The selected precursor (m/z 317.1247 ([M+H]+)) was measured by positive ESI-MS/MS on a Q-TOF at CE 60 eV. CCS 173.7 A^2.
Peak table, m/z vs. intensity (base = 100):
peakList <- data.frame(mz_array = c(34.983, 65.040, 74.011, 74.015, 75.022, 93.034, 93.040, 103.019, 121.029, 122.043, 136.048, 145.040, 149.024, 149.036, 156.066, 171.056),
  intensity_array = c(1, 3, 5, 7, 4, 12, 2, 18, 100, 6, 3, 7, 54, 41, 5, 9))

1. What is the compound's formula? C15H16N4O4
2. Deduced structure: O=C(O)c1ccc(C(=O)N2CCCCC2c2nc(=O)[nH][nH]2)cc1
